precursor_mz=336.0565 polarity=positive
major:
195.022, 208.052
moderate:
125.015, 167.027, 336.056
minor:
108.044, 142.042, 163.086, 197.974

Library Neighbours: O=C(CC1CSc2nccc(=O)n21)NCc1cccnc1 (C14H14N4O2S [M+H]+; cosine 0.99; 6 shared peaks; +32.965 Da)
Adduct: [M+H]+
Candidate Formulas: C15H14ClN3O2S (-0.9 ppm), C12H17NO6S2 (-1.5 ppm), C8H11ClFN9OS (+3.7 ppm); 46 CHNOPSFCl formulas within 5 ppm
Formula: C15H14ClN3O2S
Fragments: 208.052 C11H11ClNO+; 195.022 C8H7N2O2S+; 167.027 C7H7N2OS+; 125.015 C7H6Cl+
Diagnostic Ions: 125.015 = chlorobenzyl
Smiles: c12nccc(=O)n1C(CC(=O)NCc1ccccc1Cl)CS2
Instrument: Orbitrap ID-X
Collision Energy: NCE 30%
